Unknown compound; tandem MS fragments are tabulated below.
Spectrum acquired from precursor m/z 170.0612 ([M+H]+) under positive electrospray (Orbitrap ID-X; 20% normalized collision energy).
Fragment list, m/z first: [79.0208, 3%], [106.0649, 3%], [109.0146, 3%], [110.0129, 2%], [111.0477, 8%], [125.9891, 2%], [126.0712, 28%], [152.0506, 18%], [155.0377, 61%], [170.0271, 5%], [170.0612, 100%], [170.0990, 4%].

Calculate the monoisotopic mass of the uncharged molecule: 169.0539
The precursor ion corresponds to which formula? C8H9FNO2+
Interpreted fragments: 155.0377 C7H6FNO2+, 152.0506 C8H7FNO+, 126.0712 C7H9FN+
Which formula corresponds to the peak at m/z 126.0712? C7H9FN+
Determine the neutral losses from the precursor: CH3 (a methyl radical) to 155.0377; H2O (water) to 152.0506; CO2 (carbon dioxide) to 126.0712
What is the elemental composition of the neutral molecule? C8H8FNO2
What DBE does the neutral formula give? 5
Which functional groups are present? carboxylic acid, aniline nitrogen, benzene ring, aryl fluoride
Molecular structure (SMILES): CNc1ccc(C(=O)O)cc1F
